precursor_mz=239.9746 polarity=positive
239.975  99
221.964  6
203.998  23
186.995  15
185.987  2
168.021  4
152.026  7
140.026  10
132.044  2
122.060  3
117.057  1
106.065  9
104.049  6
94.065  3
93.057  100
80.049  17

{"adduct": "[M+H]+", "formula": "C8H8Cl3NO", "precursor_ion": "C8H9Cl3NO+", "fragments": "221.964 C8H7Cl3N+, 203.998 C8H8Cl2NO+, 186.995 C8H7Cl2N+, 152.026 C8H7ClN+, 140.026 C7H7ClN+, 106.065 C7H8N+, 93.057 C6H7N+, 80.049 C5H6N+", "neutral_losses": "H2O (water) to 221.964; ClH (hydrogen chloride) to 203.998", "class": "Organoheterocyclic compounds / Pyridines and derivatives", "smiles": "OC(Cc1ccncc1)C(Cl)(Cl)Cl", "name": "PETCM", "instrument": "Orbitrap ID-X", "collision_energy": "merged NCE 20/45/60"}
